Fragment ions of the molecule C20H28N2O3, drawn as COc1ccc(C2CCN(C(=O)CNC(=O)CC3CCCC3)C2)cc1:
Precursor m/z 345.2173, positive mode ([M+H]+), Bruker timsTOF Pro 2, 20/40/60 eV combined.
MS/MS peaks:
       m/z        int
    83.086         12
    91.055          2
   111.081          6
   121.065          4
   140.108          3
   146.073          3
   161.097         14
   168.103          5
   178.124        100
   190.123          4
   235.145         53
   327.207          3
   345.219          7
CCS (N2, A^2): 194.5
